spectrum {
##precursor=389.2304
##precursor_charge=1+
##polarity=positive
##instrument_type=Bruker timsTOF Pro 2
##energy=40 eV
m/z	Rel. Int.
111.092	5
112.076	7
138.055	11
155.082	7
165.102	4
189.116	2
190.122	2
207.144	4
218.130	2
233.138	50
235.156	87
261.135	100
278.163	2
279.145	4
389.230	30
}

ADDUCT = [M+H]+
FORMULA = C19H28N6O3
SMILES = NC(=O)C1CCC(NC(=O)N2CCc3nnc(N4CCCOCC4)cc3C2)C1
